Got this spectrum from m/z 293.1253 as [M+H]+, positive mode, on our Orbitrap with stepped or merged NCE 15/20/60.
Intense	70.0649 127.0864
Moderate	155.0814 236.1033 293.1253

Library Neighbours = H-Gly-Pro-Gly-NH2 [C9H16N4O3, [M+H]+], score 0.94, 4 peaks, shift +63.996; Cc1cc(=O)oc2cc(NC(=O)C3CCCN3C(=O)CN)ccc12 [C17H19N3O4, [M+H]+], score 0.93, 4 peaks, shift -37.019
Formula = C13H16N4O4
Precursor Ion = C13H17N4O4+
Diagnostic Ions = 70.0649 = pyrrolinium (proline/pyrrolidine immonium)
Smiles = C(N)C(=O)N1CCCC1C(=O)Nc1ccc([N+](=O)[O-])cc1
